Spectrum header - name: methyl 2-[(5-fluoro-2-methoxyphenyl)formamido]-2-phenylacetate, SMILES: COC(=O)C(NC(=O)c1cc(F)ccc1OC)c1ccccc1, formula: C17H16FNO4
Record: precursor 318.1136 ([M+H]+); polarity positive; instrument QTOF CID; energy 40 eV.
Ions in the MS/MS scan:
77.039 = 2 "C6H5+"
95.029 = 13 "C6H4F+"
97.045 = 6 "C6H6F+"
110.017 = 8 "C6H3FO+"
121.065 = 5
138.011 = 5 "C7H3FO2+"
153.035 = 100 "C8H6FO2+"
